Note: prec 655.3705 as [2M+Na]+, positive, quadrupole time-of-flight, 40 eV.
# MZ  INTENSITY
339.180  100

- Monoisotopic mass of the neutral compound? 316.1899
- Which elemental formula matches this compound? C17H24N4O2
- Which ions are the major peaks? 339.180 C17H24N4NaO2+
